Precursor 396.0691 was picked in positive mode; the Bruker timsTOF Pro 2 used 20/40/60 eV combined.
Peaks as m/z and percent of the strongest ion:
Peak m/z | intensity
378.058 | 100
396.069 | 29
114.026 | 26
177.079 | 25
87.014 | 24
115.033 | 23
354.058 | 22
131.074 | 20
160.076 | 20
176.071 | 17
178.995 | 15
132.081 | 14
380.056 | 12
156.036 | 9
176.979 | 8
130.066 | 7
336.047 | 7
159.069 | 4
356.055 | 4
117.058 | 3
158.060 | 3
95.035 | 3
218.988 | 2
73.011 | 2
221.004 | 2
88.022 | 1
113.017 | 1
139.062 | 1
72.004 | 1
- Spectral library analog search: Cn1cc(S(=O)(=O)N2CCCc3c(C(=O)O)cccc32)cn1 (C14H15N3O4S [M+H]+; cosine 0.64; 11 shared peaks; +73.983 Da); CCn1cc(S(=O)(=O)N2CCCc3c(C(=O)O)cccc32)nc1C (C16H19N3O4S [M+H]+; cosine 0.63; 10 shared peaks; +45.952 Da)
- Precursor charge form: [M+H]+
- Formula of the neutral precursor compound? C16H17N3O5S2
- Which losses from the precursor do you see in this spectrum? H2O (water) to 378.058; C2H2O (ketene) to 354.058
- Enter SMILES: C(=O)(O)c1ccc2c(c1)CCCN2S(=O)(=O)c1sc(NC(C)=O)nc1C
